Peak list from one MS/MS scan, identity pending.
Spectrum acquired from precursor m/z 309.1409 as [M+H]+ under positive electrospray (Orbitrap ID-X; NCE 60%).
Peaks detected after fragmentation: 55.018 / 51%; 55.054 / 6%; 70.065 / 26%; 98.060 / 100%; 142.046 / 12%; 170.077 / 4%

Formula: C16H18F2N2O2
Groups: amide, lactam, benzene ring, aryl fluoride
Smiles: c12cc(F)c(F)cc1CCCN2C(=O)CC1CCCC(=O)N1
